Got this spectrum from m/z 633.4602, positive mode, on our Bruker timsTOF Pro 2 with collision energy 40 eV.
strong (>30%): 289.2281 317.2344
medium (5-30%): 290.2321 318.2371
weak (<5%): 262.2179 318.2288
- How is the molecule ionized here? [2M+H]+
- Monoisotopic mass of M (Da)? 316.2263
- Formula: C18H28N4O
- Detected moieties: amide, pyrrolidine
- Proposed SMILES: C1c2nn[nH]c2CCC1C(=O)N1CCCC1CCC1CCCC1
- So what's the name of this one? 5-[2-(2-cyclopentylethyl)pyrrolidine-1-carbonyl]-4,5,6,7-tetrahydro-1H-1,2,3-benzotriazole
